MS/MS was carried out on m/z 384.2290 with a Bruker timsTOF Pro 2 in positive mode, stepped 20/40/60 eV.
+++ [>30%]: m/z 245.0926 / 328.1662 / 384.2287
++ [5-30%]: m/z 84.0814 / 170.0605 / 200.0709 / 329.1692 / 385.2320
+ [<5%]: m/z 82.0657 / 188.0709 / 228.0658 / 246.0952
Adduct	[M+H]+
Neutral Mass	383.2209
Candidate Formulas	C22H29N3O3 (+2.2 ppm), C12H30FN9O2S (-2.6 ppm), C17H38ClN3S2 (+5.6 ppm); 48 CHNOPSFCl formulas within 10 ppm
Formula	C22H29N3O3
Fragments	328.1662 C18H22N3O3+, 245.0926 C13H13N2O3+, 200.0709 C12H10NO2+, 170.0605 C11H8NO+, 84.0814 C5H10N+
Smiles	CC(C)(C)N1CCC(NC(=O)COc2ccc(Oc3ccccn3)cc2)CC1
